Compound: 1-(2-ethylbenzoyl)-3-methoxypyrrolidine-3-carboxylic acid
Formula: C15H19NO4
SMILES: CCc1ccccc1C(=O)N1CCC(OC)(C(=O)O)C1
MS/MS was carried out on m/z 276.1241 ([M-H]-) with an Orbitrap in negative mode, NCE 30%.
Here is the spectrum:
41.9982 0.33 | 148.0766 1.00 | 200.1079 0.14 | 232.1342 0.80 | 276.1241 0.17
